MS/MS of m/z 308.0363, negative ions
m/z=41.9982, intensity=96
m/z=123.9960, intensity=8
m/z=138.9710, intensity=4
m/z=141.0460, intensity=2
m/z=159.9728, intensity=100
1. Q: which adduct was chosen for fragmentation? [M-H]-
2. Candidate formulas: C14H13Cl2N3O (0.0 ppm), C9H10ClF2N5O3 (-1.4 ppm), C20H7NO3 (+3.2 ppm), C11H14Cl2FN3O2 (-3.7 ppm), C11H12N5O2PS (-4.4 ppm); 37 CHNOPSFCl formulas within 5 ppm
3. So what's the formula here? C14H13Cl2N3O
4. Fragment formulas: 159.9728 C6H4Cl2N-, 123.9960 C6H3ClN-, 41.9982 CNO-
5. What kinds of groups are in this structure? urea; benzene ring; pyridine; aryl chloride
6. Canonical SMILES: O=C(NCCc1ccncc1)Nc1ccc(Cl)c(Cl)c1
7. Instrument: Orbitrap ID-X
8. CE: NCE 60
